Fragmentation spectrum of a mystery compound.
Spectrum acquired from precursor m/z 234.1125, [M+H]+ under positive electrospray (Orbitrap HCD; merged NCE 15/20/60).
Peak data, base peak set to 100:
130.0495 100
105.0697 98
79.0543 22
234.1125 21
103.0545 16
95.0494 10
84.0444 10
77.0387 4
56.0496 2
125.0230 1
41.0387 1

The [M+H]+ assignment implies a neutral mass of 234.1125 - 1.0073 = 233.1052 Da.
Of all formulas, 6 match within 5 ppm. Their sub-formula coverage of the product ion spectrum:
C13H15NO3 +0.1 ppm, 100%
C11H17F2NS +1.1 ppm, 86%
C6H15N7OS -2.8 ppm, 18%
C7H16N5O2P +4.6 ppm, 62%
C10H16FNO4 -4.8 ppm, 55%
m/z 95.0494: C6H7O+ (C13H15NO3); unassigned (C11H17F2NS).
C13H15NO3 was retained as the molecular formula: +0.1 ppm, RDBE 7, best fragment agreement.
Interpreting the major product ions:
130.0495 C5H8NO3+, loss of C8H8
105.0697 C8H9+, loss of C5H7NO3
103.0545 C8H7+, loss of C5H9NO3
95.0494 C6H7O+, loss of C7H9NO2
84.0444 C4H6NO+, loss of C9H10O2
79.0543 C6H7+, loss of C7H9NO3
77.0387 C6H5+, loss of C7H11NO3; phenyl
Rough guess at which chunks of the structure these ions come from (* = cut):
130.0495 *N1CC(C(=O)O)CC1=O
105.0697 *C(C)c1ccccc1
103.0545 *C(C)c1ccccc1
84.0444 *C1CC(=O)N(*)C1
Answer: C13H15NO3, CC(c1ccccc1)N1CC(C(=O)O)CC1=O
